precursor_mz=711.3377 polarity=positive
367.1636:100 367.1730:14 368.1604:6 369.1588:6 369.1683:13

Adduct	[2M+Na]+
Formula	C19H24N2O4
Precursor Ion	C38H48N4NaO8+
Instrument	Bruker timsTOF Pro 2
Collision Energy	40 eV
Ccs	270.0
